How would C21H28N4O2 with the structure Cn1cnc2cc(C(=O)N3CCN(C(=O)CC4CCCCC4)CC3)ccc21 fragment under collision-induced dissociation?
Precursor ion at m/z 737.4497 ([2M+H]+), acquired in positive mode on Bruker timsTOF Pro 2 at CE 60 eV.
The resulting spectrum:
| m/z | rel. int. |
|---|---|
| 159.0558 | 999 |
| 245.1409 | 383 |
| 246.1399 | 109 |
| 369.2302 | 368 |
Ion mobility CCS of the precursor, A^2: 271.6
